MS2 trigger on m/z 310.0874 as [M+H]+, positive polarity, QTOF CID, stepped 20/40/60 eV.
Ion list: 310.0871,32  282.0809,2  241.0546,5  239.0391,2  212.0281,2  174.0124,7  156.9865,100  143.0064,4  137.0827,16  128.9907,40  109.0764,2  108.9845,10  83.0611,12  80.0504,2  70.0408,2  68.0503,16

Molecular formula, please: C13H13ClFN5O
Structure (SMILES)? O=C(NC1CNCC1n1ccnn1)c1ccc(F)cc1Cl
